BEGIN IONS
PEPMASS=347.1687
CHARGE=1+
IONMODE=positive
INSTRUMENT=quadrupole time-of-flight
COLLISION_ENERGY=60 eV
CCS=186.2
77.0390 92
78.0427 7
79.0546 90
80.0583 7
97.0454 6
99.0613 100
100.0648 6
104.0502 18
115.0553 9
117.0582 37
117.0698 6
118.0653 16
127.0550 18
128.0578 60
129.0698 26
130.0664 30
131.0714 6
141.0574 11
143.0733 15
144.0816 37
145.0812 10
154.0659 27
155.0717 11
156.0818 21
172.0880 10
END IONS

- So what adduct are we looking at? [M+H]+
- Any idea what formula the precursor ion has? C18H21F2N4O+
- Key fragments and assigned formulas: 144.0816 C7H11FNO+; 130.0664 C6H9FNO+; 99.0613 C6H8F+; 79.0546 C6H7+; 77.0390 C6H5+
- The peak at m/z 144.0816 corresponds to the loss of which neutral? C11H10FN3
- Diagnostic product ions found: 77.0390 = phenyl
- Composition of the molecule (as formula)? C18H20F2N4O
- Groups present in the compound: amide; benzene ring
- Proposed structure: O=C(C1CCCC(F)(F)C1)N1CCc2c(nnn2-c2ccccc2)C1
